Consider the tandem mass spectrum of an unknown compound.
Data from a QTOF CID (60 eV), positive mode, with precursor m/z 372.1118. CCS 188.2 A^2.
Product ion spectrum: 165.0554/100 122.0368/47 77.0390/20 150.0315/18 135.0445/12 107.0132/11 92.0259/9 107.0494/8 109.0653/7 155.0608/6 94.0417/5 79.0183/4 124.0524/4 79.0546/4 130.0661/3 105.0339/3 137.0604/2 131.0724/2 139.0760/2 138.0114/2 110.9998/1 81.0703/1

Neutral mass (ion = [M+H]+): 372.1118 - 1.0073 = 371.1045 Da.
Candidates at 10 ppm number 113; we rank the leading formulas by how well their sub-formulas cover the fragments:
C14H15F2N5O5 +1.1 ppm, 100%
C17H17N5O3S -1.9 ppm, 100%
C19H18ClN3O3 +2.3 ppm, 100%
C18H23Cl2NO3 -2.6 ppm, 100%
C18H18N3O4P +2.8 ppm, 100%
Coverage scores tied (C19H18ClN3O3, C14H15F2N5O5); formula set to C19H18ClN3O3 (+2.3 ppm, RDBE 12).
Fragment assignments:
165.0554 C9H9O3+, loss of C10H10ClN3
155.0608 C10H7N2+, loss of C9H12ClNO3
135.0445 C8H7O2+, loss of C11H12ClN3O; methylenedioxybenzyl or methoxybenzoyl
109.0653 C7H9O+, loss of C12H10ClN3O2
107.0494 C7H7O+, loss of C12H12ClN3O2
79.0546 C6H7+, loss of C13H12ClN3O3
77.0390 C6H5+, loss of C13H14ClN3O3; phenyl
Structural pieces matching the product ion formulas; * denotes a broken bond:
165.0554 *C(=O)c1ccc(OC)cc1OC
155.0608 *c1ccccc1-n1cc(C)c(*)n1
135.0445 *c1ccc(OC)cc1OC
79.0546 *c1ccccc1*
These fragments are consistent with N-[1-(2-chlorophenyl)-4-methyl-1H-pyrazol-3-yl]-2,4-dimethoxybenzamide, C19H18ClN3O3 (c1cc(OC)cc(OC)c1C(=O)Nc1nn(-c2ccccc2Cl)cc1C).
